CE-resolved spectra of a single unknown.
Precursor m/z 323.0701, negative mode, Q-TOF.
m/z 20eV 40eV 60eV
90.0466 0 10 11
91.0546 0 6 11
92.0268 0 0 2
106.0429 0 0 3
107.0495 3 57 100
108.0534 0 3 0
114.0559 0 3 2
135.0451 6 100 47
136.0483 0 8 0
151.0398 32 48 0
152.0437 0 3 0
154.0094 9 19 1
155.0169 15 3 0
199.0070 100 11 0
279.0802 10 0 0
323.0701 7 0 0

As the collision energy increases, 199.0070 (C8H7O4S-) gives way to 107.0495 (C7H7O-) as the dominant ion.
adduct: [M-H]-
formula: C14H16N2O5S
smiles: CCc1noc(C)c1NS(=O)(=O)c1ccc(C(=O)O)c(C)c1
